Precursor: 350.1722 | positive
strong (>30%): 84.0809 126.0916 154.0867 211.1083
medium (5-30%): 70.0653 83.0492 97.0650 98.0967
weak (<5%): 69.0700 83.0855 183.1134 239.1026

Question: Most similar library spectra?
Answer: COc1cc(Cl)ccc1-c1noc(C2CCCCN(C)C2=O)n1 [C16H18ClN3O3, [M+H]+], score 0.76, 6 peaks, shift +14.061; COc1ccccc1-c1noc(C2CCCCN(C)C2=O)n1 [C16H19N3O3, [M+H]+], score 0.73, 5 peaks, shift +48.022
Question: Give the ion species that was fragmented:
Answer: [M+H-NH3]+
Question: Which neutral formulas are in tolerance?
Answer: C18H30N4S2 (+0.8 ppm), C10H26N10O3S (+1.3 ppm), C17H26N4O5 (+3.1 ppm), C19H33Cl2FO (+6.1 ppm); 50 CHNOPSFCl formulas within 10 ppm
Question: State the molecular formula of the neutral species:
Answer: C17H26N4O5
Question: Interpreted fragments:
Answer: 211.1083 C10H15N2O3+; 154.0867 C8H12NO2+; 126.0916 C7H12NO+; 98.0967 C6H12N+; 97.0650 C6H9O+; 84.0809 C5H10N+; 83.0492 C5H7O+; 70.0653 C4H8N+
Question: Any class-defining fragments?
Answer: 84.0809 = tetrahydropyridinium (piperidine type)
Question: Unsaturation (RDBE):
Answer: 7
Question: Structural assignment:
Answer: CCC1(CC)C(=O)N(C)C(=O)N(CC(=O)N2CCCCC2C(N)=O)C1=O
Question: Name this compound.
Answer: 1-[2-(5,5-diethyl-3-methyl-2,4,6-trioxo-1,3-diazinan-1-yl)acetyl]piperidine-2-carboxamide
Question: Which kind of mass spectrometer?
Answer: Bruker timsTOF Pro 2
Question: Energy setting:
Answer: 40 eV
Question: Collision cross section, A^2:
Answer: 178.7
